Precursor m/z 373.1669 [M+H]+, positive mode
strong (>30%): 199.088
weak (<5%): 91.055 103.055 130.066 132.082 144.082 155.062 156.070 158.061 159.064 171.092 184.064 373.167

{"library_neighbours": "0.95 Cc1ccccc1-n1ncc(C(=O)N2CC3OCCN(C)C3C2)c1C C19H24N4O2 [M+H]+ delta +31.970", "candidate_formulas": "C22H20N4O2 (+2.7 ppm), C10H26FN8O2PS (-6.7 ppm), C12H24N10S2 (-8.2 ppm); 84 CHNOPSFCl formulas within 10 ppm", "formula": "C22H20N4O2", "fragments": "199.088 C12H11N2O+; 130.066 C9H8N+", "smiles": "Cc1ccccc1-n1ncc(C(=O)NCc2ncc(-c3ccccc3)o2)c1C", "instrument": "Bruker timsTOF Pro 2", "collision_energy": "stepped 20/40/60 eV", "ccs": "201.1"}
